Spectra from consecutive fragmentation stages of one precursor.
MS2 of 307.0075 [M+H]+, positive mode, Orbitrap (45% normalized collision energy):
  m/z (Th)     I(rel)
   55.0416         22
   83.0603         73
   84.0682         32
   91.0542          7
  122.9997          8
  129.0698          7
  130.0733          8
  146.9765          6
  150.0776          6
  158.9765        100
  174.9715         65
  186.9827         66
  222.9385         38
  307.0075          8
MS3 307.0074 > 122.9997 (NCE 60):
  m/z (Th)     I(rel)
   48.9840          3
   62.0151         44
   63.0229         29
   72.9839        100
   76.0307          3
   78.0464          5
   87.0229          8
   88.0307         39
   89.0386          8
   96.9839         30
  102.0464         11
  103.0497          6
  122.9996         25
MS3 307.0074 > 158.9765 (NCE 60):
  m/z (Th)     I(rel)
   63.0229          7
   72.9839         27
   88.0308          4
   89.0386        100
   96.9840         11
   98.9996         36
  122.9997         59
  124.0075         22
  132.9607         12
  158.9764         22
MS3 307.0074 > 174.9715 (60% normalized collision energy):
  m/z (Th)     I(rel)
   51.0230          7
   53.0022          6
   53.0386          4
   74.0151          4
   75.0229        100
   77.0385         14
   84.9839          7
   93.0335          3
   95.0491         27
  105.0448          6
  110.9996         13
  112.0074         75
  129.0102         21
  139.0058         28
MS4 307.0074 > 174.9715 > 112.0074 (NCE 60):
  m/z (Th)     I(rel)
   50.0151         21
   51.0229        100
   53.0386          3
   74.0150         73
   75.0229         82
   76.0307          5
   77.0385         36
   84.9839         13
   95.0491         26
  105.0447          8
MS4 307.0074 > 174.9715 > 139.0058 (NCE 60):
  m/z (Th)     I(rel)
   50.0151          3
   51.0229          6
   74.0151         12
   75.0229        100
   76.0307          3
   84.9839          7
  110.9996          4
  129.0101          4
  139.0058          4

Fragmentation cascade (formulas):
C11H13Cl2N2O2S+ -(C4H9ClN2O2S)-> C7H4Cl+
C11H13Cl2N2O2S+ -(C4H8N2O2S)-> C7H5Cl2+
Determine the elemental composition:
C11H12Cl2N2O2S
Structural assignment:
CC1=NCCN1S(=O)(=O)c1cc(C)c(Cl)cc1Cl
